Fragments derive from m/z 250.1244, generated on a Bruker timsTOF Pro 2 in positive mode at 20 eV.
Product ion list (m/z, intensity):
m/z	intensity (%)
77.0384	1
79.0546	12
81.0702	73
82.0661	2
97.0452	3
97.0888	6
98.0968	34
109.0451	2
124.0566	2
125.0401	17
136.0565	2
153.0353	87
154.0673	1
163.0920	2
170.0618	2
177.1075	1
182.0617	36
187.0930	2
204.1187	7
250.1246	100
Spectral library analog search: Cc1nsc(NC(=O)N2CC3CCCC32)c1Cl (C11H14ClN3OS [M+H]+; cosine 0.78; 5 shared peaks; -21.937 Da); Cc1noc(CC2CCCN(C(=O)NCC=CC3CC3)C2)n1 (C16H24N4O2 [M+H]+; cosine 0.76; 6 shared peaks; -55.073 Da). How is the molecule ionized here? [M+H]+. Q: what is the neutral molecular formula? C14H16FNO2. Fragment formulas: 182.0617 C9H9FNO2+; 153.0353 C8H6FO2+; 125.0401 C7H6FO+; 98.0968 C6H12N+; 81.0702 C6H9+. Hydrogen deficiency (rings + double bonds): 7. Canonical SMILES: CC12CC(CN1C(C(=O)O)c1ccc(F)cc1)C2.
